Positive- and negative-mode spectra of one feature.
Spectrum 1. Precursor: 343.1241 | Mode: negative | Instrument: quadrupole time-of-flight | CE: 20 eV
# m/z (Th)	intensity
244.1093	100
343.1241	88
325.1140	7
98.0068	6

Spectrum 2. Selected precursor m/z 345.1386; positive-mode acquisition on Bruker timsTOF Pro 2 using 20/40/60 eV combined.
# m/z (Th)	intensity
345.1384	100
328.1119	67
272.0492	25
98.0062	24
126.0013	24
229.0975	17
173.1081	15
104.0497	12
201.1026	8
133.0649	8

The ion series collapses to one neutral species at 344.1314 from 343.1241 as [M-H]-; 344.1313 from 345.1386 as [M+H]+.
Q: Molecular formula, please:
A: C17H20N4O2S
Q: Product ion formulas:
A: from the [M+H]+ precursor, 328.1119 C17H18N3O2S+; 272.0492 C13H10N3O2S+; 229.0975 C13H13N2O2+; 126.0013 C5H4NOS+; 98.0062 C4H4NS+
Q: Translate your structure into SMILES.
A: Cc1ncc(C(=O)Nc2ccc(C(N)=O)c(N3CCCCC3)c2)s1
Q: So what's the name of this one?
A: N-[4-carbamoyl-3-(piperidin-1-yl)phenyl]-2-methyl-1,3-thiazole-5-carboxamide
